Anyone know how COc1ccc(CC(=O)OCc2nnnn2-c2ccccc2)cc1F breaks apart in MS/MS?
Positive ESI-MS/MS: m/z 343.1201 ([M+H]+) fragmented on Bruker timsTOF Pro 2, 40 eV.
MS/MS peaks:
77.039: 74 = C6H5+ / 104.050: 110 / 105.035: 36 / 119.061: 37 / 131.061: 328 / 139.056: 999 = C8H8FO+ / 177.078: 136
CCS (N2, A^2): 174.1
